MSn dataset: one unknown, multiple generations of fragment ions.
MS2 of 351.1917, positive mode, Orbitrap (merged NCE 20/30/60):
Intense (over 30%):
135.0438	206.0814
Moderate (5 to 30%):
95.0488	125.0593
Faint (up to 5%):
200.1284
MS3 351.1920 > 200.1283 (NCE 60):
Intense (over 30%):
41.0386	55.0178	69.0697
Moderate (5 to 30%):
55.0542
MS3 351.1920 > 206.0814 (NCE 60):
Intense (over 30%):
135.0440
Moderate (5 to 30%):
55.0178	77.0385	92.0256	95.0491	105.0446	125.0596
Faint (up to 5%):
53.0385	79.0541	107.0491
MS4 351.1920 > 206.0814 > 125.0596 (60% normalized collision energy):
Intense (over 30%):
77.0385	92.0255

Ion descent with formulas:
C18H27N2O5+ -(C8H9NO2)-> C10H18NO3+
C18H27N2O5+ -(C7H15NO2)-> C11H12NO3+ -(C4H3NO)-> C7H9O2+
So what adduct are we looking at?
[M+H]+
What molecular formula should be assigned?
C18H26N2O5
Elucidated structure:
COC(=O)C(CC(C)C)NC(=O)CCNC(=O)c1ccc(OC)cc1
